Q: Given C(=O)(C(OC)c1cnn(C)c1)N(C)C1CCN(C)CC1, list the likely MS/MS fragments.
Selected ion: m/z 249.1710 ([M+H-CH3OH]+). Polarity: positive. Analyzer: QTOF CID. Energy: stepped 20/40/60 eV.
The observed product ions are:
mz:
96.081 249.173 94.065 81.058 80.050
Int.:
999 221 94 80 75
Collision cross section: 156.1
